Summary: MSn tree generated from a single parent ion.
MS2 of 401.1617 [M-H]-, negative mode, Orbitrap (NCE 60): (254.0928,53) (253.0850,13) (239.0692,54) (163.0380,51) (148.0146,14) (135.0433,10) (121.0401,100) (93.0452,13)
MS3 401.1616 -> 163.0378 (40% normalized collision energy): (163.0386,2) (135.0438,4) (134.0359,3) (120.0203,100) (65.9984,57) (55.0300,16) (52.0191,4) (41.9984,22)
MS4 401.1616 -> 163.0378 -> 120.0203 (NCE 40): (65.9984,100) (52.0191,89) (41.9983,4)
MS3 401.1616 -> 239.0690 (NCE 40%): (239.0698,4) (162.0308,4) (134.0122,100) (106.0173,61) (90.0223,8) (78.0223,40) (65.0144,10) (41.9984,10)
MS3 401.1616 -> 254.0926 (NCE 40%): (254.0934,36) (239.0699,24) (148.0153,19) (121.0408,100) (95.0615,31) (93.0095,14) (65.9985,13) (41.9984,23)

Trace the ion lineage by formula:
C23H21N4O3- -(C16H16NO)-> C7H5N3O2- -(C2H3O)-> C5H2N3O-
C23H21N4O3- -(C10H12NO)-> C13H9N3O2-
C23H21N4O3- -(C9H9NO)-> C14H12N3O2-
{"formula": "C23H22N4O3", "smiles": "O=c1c2c([nH]c(=O)n1Cc1ccccc1)c(C(=O)NC(C)c1ccccc1)cn2C"}
